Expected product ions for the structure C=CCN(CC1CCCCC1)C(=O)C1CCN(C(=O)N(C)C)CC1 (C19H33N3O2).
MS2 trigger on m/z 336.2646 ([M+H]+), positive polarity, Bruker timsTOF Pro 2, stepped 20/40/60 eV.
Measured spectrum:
97.1022,0.05 C7H13+
110.0608,0.02 C6H8NO+
112.0765,0.02 C6H10NO+
152.1081,0.12 C9H14NO+
154.1600,0.05 C10H20N+
180.1393,0.02 C11H18NO+
183.1137,0.03 C9H15N2O2+
195.1136,0.05 C10H15N2O2+
248.2023,0.20 C16H26NO+
291.2083,1.00 C17H27N2O2+
336.2650,0.28 C19H34N3O2+
Ion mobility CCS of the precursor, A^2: 182.7
